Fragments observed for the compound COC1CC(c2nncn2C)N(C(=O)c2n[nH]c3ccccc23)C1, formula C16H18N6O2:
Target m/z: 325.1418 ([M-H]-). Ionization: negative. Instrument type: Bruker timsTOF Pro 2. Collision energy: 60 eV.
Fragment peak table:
DOMINANT, over 30%: 88.032; 116.027; 117.046 [C7H5N2-]
INTERMEDIATE, 5 to 30%: 210.067 [C12H8N3O-]
MINOR, up to 5%: 66.036 [C4H4N-]; 115.029 [C7H3N2-]; 133.051 [C6H5N4-]; 141.046; 142.040 [C8H4N3-]; 144.031; 145.041 [C8H5N2O-]
CCS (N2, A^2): 177.8
